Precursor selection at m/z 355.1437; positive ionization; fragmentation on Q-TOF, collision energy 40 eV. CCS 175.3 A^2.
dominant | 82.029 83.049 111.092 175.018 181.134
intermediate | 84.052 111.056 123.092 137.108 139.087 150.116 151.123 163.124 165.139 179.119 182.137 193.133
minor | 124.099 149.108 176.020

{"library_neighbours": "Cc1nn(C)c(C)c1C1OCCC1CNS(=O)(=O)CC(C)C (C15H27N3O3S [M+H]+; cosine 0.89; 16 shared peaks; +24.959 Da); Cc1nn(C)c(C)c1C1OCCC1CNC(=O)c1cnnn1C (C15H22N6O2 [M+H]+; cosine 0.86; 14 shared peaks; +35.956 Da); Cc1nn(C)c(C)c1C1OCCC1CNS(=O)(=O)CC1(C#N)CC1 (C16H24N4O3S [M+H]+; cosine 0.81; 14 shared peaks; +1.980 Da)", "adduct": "[M+H]+", "neutral_mass": "354.1362", "formula": "C15H22N4O4S", "precursor_ion": "C15H23N4O4S+", "fragments": "181.134 C10H17N2O+, 179.119 C10H15N2O+, 163.124 C10H15N2+, 151.123 C9H15N2+, 139.087 C7H11N2O+, 111.092 C6H11N2+, 83.049 C5H7O+, 82.029 C4H4NO+", "smiles": "Cc1nn(C)c(C)c1C1OCCC1CNS(=O)(=O)Cc1ccon1", "name": "1-(1,2-oxazol-3-yl)-N-{[(2S,3R)-2-(1,3,5-trimethyl-1H-pyrazol-4-yl)oxolan-3-yl]methyl}methanesulfonamide"}
